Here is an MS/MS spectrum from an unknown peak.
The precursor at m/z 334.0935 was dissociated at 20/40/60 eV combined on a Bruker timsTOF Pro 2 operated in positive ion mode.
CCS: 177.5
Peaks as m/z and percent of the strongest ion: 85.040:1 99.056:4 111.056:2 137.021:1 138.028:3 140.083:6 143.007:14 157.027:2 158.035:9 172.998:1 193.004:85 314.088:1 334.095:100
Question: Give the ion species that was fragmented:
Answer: [M+H]+
Question: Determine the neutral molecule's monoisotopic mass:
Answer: 333.0856
Question: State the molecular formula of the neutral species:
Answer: C14H15ClF3N3O
Question: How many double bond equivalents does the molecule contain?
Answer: 7
Question: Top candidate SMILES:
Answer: O=C1NCC2CN(Cc3cc(Cl)cc(C(F)(F)F)c3)CCN12
